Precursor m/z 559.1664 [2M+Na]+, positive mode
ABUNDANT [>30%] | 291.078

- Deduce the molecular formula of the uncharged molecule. C12H16N2O3S
- MS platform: Bruker timsTOF Pro 2
- Energy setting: 20 eV
- CCS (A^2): 231.8
